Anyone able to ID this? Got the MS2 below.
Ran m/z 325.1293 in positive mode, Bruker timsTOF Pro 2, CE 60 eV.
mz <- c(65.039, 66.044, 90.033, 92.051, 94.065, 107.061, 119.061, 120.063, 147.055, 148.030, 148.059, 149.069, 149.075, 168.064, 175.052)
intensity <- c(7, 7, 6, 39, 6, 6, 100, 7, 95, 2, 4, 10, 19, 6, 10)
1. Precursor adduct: [M+H]+
2. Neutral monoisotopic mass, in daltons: 324.1222
3. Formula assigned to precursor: C17H17N4O3+
4. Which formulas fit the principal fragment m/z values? 175.052 C9H7N2O2+, 149.069 C8H9N2O+, 147.055 C8H7N2O+, 119.061 C7H7N2+, 92.051 C6H6N+
5. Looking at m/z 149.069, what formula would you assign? C8H9N2O+
6. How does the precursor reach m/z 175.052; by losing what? C8H10N2O
7. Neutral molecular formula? C17H16N4O3
8. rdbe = 12
9. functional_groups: amide; benzene ring; imidazole
10. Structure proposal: CC(=O)Nc1ccc(NC(=O)c2ccc3c(c2)[nH]c(=O)n3C)cc1
